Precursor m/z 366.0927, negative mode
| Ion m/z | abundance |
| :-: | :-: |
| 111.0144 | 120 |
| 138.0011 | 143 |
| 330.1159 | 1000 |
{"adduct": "[M+Cl]-", "neutral_mass": "331.1242", "formula": "C18H21NO3S", "precursor_ion": "C18H21ClNO3S-", "fragments": "330.1159 C18H20NO3S-, 138.0011 C6H4NOS-, 111.0144 C5H5NS-", "groups": "ester, amide, benzene ring, thiophene", "smiles": "CCOC(=O)c1sc(NC(=O)Cc2ccc(C)c(C)c2)cc1C", "instrument": "Orbitrap ID-X", "collision_energy": "NCE 20/60 merged"}
